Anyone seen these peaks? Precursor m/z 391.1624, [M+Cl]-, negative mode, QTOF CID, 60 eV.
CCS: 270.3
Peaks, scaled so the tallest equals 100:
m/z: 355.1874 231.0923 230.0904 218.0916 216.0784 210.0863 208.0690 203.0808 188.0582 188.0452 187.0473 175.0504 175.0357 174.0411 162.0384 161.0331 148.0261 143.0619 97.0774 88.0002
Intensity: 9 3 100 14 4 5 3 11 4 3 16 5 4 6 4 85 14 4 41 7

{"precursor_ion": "C16H23ClF3N6-", "formula": "C16H23F3N6", "smiles": "n1(CC(C)C)ncnc1CN1CCCC(c2ncc(C(F)(F)F)[nH]2)C1"}
